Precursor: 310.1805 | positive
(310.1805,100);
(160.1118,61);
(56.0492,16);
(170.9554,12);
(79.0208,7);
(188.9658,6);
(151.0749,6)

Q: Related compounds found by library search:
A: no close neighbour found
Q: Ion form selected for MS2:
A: [M+H-H2O]+
Q: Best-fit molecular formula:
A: C20H25NO3
Q: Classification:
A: Piperidines / Phenylpiperidines
Q: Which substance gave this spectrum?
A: Traxoprodil
Q: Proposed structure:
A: CC(C(O)c1ccc(O)cc1)N1CCC(O)(c2ccccc2)CC1
Q: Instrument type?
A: Orbitrap ID-X
Q: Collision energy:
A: NCE 20%
